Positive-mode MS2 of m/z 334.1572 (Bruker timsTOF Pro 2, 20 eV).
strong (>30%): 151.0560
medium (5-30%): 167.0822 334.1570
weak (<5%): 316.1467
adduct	[M+H]+
candidate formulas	C12H23F4N3OS (+0.4 ppm), C17H20FN3O3 (+3.2 ppm), C14H22ClF2N5 (-9.8 ppm); 48 CHNOPSFCl formulas within 10 ppm
formula	C17H20FN3O3
precursor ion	C17H21FN3O3+
rdbe	9
smiles	CCc1ccc(F)cc1C(=O)NC1COCC1Oc1cnn(C)c1
name	2-ethyl-5-fluoro-N-[(3S,4S)-4-[(1-methyl-1H-pyrazol-4-yl)oxy]oxolan-3-yl]benzamide
